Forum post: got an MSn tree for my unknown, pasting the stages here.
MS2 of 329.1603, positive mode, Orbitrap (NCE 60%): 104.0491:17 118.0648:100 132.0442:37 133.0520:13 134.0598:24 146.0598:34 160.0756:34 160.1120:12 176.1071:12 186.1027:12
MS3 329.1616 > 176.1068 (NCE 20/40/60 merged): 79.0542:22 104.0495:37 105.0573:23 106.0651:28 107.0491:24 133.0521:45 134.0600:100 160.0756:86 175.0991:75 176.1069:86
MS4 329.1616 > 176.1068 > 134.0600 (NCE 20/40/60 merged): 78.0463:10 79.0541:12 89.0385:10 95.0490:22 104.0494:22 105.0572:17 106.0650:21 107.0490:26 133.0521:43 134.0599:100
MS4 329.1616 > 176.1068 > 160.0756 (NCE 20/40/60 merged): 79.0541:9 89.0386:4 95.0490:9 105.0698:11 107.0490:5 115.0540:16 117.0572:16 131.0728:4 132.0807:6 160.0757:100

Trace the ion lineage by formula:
C17H21N4O3+ -(C6H7N3O2)-> C11H14NO+ -(C3H6)-> C8H8NO+
C17H21N4O3+ -(C6H7N3O2)-> C11H14NO+ -(CH4)-> C10H10NO+
Adduct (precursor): [M+H]+. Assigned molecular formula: C17H20N4O3. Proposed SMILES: CC(C)n1ccc2c(OCC(=O)NCc3nc(C)no3)cccc21.
